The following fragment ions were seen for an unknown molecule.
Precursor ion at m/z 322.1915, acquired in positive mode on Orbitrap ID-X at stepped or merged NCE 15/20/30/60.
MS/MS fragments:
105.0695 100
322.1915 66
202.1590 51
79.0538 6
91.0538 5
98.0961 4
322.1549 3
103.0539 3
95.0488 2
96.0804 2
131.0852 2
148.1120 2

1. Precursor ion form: [M+H]+
2. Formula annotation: C20H23N3O
3. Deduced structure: Cc1ccccc1CN1CCCC(COc2cc(C#N)ccn2)C1
